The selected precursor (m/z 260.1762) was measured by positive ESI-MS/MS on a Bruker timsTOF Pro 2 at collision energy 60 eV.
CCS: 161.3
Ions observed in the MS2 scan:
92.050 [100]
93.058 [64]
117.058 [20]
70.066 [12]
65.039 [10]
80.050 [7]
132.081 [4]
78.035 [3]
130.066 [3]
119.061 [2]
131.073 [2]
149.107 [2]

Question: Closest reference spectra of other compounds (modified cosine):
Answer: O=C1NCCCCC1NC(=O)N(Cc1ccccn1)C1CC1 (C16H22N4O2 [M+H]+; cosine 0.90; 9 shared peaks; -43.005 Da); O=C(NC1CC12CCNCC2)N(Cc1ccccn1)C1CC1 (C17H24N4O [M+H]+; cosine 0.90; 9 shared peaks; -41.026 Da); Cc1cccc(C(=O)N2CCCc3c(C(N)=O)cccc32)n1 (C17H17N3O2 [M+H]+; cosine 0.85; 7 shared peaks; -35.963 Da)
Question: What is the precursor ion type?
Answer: [M+H]+
Question: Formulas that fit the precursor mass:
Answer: C15H21N3O (+1.8 ppm), C13H26NO2P (-4.6 ppm), C14H26ClNO (-5.3 ppm), C10H21F4N3 (+6.8 ppm), C8H18FN9 (+7.7 ppm); 6 CHNOPSFCl formulas within 10 ppm
Question: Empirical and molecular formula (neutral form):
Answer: C15H21N3O
Question: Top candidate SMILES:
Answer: O=C(CCNC1CC1)N(Cc1ccccn1)C1CC1
